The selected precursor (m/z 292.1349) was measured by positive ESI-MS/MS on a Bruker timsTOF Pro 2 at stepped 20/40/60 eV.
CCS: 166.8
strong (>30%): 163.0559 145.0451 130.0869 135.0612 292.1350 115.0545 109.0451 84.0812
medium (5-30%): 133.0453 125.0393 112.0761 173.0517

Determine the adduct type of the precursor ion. [M+H]+. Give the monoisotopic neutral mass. 291.1271. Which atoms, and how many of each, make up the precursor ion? C16H19FNO3+. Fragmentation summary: 163.0559 C10H8FO+; 145.0451 C10H6F+; 135.0612 C9H8F+; 133.0453 C9H6F+; 130.0869 C6H12NO2+; 115.0545 C9H7+; 109.0451 C7H6F+; 84.0812 C5H10N+. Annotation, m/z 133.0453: C9H6F+. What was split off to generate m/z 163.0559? C6H11NO2. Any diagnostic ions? 109.0451 = fluorobenzyl. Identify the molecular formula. C16H18FNO3. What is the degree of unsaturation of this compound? 8. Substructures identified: carboxylic acid, amide, benzene ring, pyrrolidine, aryl fluoride. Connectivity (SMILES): CC1(C(=O)O)CCN(C(=O)C2CC2c2cccc(F)c2)C1.
